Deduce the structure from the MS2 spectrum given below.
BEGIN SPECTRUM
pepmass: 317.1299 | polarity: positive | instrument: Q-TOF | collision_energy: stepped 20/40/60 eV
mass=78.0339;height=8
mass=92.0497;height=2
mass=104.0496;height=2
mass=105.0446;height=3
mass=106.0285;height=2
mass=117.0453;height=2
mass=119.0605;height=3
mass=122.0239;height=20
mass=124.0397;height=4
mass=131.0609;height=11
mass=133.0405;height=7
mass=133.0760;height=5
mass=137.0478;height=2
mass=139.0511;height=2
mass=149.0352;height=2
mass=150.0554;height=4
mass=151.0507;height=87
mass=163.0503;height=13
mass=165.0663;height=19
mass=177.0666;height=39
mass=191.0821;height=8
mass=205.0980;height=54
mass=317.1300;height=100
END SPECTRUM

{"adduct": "[M+H]+", "neutral_mass": "316.1223", "formula": "C17H17FN2O3", "rdbe": "10", "groups": "carboxylic acid, aniline nitrogen, benzene ring, pyridine, piperidine, aryl fluoride", "smiles": "O=C(O)c1ccc(N2CCC(Oc3cccc(F)c3)CC2)nc1"}
